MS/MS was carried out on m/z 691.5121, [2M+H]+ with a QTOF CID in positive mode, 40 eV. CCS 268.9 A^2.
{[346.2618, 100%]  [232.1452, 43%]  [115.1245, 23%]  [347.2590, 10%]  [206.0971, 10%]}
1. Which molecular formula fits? C19H31N5O
2. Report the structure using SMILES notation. C1(CNC(=O)Nc2cnc(N3CCCCC3C)c(C)c2)CCCNC1
3. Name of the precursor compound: 3-[5-methyl-6-(2-methylpiperidin-1-yl)pyridin-3-yl]-1-[(piperidin-3-yl)methyl]urea
